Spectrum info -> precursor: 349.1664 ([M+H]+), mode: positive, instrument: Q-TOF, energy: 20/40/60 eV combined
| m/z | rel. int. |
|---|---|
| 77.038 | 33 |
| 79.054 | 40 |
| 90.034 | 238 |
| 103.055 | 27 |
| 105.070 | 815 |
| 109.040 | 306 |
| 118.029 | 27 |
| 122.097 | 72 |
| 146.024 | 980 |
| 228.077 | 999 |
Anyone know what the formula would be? C20H20N4O2
Best-matching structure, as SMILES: Cc1ccc(CNC(=O)c2ccccc2NC(=O)c2ccnn2C)cc1
